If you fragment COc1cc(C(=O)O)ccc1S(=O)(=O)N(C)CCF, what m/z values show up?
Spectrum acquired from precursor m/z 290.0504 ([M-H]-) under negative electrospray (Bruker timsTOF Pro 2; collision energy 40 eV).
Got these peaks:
Mass | Relative intensity
140.019 | 100
120.012 | 32
170.004 | 24
105.034 | 16
64.970 | 15
231.038 | 15
168.996 | 13
211.031 | 13
82.961 | 12
63.963 | 8
91.019 | 7
110.991 | 5
154.980 | 4
106.042 | 3
141.002 | 3
246.061 | 3
